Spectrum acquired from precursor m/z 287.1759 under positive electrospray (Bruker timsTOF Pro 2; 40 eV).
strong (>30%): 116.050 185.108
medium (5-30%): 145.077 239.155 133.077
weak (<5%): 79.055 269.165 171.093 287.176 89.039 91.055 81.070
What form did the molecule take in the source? [M+H]+
Uncharged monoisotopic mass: 286.1681
Precursor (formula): C17H23N2O2+
Main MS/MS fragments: 239.155 C16H19N2+; 185.108 C12H13N2+; 145.077 C9H9N2+; 133.077 C8H9N2+; 116.050 C8H6N+
Calculated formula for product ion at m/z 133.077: C8H9N2+
To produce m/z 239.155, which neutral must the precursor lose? CH4O2
Fingerprint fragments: 91.055 = benzyl/tropylium
Based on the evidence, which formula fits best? C17H22N2O2
What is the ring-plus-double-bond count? 8
Functional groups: alcohol; tertiary amine; nitrile; benzene ring; pyrrolidine
Identify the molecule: 2-{[2-(4-hydroxyoxan-3-yl)pyrrolidin-1-yl]methyl}benzonitrile
Give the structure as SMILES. N#Cc1ccccc1CN1CCCC1C1COCCC1O
